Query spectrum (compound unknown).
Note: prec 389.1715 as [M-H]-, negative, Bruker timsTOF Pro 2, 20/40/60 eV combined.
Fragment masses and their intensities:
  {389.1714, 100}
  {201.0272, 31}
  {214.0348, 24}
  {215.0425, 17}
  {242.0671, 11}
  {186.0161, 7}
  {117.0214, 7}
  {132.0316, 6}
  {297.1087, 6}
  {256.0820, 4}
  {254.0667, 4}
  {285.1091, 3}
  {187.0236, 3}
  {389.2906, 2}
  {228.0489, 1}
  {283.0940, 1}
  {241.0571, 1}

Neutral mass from [M-H]-: 389.1715 + 1.0073 = 390.1788 Da.
Mass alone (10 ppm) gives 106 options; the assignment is C19H21F3N6, error +2.0 ppm, RDBE 11.
Top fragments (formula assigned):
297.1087 C12H12F3N6-, loss of toluene (C7H8)
256.0820 C10H9F3N5-, loss of C9H11N
254.0667 C10H7F3N5-, loss of C9H13N
242.0671 C9H7F3N5-, loss of C10H13N
214.0348 C7H3F3N5-, loss of C12H17N
132.0316 C5H2N5-, loss of C14H18F3N
117.0214 C5HN4-, loss of C14H19F3N2
Fragmentation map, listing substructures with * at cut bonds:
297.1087 *CN1CCC(CNc2nc(C(F)(F)F)nc3[nH]cnc23)C1
214.0348 *CNc1nc(C(F)(F)F)nc2[nH]cnc12
132.0316 *Nc1nc(*)nc2[nH]cnc12
117.0214 *c1nc(*)c2nc[nH]c2n1
The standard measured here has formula C19H21F3N6 and structure FC(F)(F)c1nc(NCC2CCN(CCc3ccccc3)C2)c2nc[nH]c2n1.
